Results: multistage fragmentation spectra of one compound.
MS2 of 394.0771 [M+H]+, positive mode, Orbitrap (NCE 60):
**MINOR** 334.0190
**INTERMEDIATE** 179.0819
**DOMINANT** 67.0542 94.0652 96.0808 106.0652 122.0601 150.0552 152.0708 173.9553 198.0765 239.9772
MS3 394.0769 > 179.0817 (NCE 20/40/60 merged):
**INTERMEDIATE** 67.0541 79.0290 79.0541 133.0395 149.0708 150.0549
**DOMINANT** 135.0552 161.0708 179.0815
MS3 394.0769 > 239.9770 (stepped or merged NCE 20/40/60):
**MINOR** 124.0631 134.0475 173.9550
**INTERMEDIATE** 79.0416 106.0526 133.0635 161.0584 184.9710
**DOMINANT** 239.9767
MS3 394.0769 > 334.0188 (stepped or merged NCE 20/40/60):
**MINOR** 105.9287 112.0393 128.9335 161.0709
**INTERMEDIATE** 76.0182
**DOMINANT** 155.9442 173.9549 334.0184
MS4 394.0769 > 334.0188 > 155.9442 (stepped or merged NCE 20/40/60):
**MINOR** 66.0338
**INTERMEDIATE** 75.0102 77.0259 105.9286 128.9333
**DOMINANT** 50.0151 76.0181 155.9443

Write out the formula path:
C17H21BrN3O3+ -(C8H10BrNO)-> C9H11N2O2+
C17H21BrN3O3+ -(C9H14O2)-> C8H7BrN3O+
C17H21BrN3O3+ -(C3H8O)-> C14H13BrN3O2+ -(C9H10N2O2)-> C5H3BrN+
1. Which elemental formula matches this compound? C17H20BrN3O3
2. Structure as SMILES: n1c(C(=O)N(c2ccc(Br)cn2)C(C)C)coc1C1CCOCC1
